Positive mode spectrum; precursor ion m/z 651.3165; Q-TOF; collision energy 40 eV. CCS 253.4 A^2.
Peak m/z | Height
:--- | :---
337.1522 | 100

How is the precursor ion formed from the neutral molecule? [2M+Na]+
Neutral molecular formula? C18H22N2O3
Peak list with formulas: 337.1522 C18H22N2NaO3+
